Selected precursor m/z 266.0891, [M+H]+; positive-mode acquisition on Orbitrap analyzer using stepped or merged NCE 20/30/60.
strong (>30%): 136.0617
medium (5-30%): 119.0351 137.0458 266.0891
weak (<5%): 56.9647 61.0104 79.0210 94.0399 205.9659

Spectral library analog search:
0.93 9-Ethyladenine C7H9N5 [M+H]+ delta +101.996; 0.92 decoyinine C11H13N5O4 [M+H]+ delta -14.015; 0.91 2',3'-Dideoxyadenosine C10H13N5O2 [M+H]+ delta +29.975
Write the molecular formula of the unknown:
C10H11N5O4
Name:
Adenosine dialdehyde
Identify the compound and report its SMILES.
O=CC(OC(C=O)CO)n1cnc2c(N)ncnc21
